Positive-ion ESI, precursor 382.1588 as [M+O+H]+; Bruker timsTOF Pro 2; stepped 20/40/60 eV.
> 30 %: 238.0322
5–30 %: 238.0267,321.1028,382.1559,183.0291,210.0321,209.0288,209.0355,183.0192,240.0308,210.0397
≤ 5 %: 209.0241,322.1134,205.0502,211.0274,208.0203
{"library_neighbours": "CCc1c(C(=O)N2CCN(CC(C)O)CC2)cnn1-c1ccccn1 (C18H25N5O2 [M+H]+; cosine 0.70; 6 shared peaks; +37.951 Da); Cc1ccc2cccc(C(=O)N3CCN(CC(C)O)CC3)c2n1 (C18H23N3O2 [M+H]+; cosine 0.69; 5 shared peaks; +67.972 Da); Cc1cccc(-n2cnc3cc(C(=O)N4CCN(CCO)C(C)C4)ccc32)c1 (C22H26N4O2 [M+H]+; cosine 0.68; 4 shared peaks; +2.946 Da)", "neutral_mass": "365.1562", "candidate_formulas": "C21H23N3OS (+1.2 ppm), C19H28NO2PS (-3.4 ppm), C23H21F2NO (-6.9 ppm), C13H24FN5O4S (+9.1 ppm); 67 CHNOPSFCl formulas within 10 ppm", "formula": "C21H23N3OS", "precursor_ion": "C21H24N3O2S+", "groups": "amide, tertiary amine, nitrile, benzene ring, piperidine", "name": "2-({2-[3-(dimethylamino)piperidine-1-carbonyl]phenyl}sulfanyl)benzonitrile", "smiles": "CN(C)C1CCCN(C(=O)c2ccccc2Sc2ccccc2C#N)C1"}
